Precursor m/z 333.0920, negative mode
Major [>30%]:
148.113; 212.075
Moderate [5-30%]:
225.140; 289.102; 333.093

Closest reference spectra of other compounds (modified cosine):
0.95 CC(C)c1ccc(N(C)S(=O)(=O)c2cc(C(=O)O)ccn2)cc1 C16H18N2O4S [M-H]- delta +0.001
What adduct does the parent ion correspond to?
[M-H]-
Molecular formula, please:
C16H18N2O4S
Annotate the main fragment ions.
289.102 C15H17N2O2S-, 212.075 C10H14NO2S-, 148.113 C10H14N-
Characteristic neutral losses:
CO2 (carbon dioxide) to 289.102
2D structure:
CC(C)c1cccc(N(C)S(=O)(=O)c2cc(C(=O)O)ccn2)c1
Instrument:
Bruker timsTOF Pro 2
Collision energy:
20 eV
Collision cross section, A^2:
177.7
